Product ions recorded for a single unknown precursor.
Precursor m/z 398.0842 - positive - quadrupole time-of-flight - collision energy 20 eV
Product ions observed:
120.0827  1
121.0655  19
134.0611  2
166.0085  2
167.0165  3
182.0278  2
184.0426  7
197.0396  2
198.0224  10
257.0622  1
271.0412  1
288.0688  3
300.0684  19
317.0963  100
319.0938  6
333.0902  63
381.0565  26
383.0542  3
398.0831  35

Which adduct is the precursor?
[M+H]+
Mass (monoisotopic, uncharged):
397.0766
Best-matching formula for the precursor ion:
C16H20N3O5S2+
Can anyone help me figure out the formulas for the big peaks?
381.0565 C16H17N2O5S2+, 317.0963 C16H17N2O3S+, 121.0655 C8H9O+
Name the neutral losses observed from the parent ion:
H3N (ammonia) to 381.0565
Composition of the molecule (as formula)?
C16H19N3O5S2
Contained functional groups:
amide; sulfonamide; benzene ring
2D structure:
Cc1cc(CNC(=O)c2ccc(S(N)(=O)=O)c(C)c2)ccc1S(N)(=O)=O
Compound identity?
3-methyl-N-[(3-methyl-4-sulfamoylphenyl)methyl]-4-sulfamoylbenzamide
